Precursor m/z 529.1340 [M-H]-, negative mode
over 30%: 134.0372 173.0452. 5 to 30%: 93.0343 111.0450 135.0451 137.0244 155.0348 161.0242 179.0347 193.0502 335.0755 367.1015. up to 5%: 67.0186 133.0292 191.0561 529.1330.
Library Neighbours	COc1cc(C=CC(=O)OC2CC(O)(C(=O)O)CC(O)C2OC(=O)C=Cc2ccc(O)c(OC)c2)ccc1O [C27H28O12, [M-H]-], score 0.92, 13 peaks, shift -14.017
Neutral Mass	530.1424
Formula	C26H26O12
Fragments	367.1015 C17H19O9-, 173.0452 C7H9O5-, 134.0372 C8H6O2-
Diagnostic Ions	179.0347 = caffeate
Smiles	COc1ccc(C=CC(=O)OC2C(O)CC(O)(C(=O)O)CC2OC(=O)C=Cc2ccc(O)c(O)c2)cc1O
Instrument	Orbitrap ID-X
Collision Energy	merged NCE 20/30/60
